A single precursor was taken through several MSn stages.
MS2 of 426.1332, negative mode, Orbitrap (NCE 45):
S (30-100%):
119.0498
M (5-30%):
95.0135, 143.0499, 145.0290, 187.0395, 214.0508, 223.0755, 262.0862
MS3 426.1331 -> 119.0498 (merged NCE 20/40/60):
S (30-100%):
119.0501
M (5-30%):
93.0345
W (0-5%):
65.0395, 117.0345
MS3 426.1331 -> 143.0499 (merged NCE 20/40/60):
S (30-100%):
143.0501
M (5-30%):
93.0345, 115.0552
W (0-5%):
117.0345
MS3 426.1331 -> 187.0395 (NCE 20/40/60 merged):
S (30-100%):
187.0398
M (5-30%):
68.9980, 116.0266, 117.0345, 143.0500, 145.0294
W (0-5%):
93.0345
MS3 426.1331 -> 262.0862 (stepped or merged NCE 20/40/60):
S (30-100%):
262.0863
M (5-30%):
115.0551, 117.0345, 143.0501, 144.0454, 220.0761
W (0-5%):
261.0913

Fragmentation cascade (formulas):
C26H20NO5- -(C18H13NO4)-> C8H7O-
C26H20NO5- -(C16H13NO4)-> C10H7O-
C26H20NO5- -(C15H13NO2)-> C11H7O3-
C26H20NO5- -(C9H8O3)-> C17H12NO2-
Adduct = [M-H]-
Formula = C26H21NO5
Class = Linear diarylheptanoids
Smiles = O=C(C=Cc1ccc(O)cc1)C(C(=O)C=Cc1ccc(O)cc1)C(=O)Nc1ccccc1
Name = CMC2.24
